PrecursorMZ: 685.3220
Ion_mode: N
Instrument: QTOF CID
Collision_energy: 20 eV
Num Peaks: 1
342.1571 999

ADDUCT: [2M-H]-
FORMULA: C17H21N5O3
PRECURSOR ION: C34H41N10O6-
FRAGMENTS: 342.1571 C17H20N5O3-
RDBE: 10
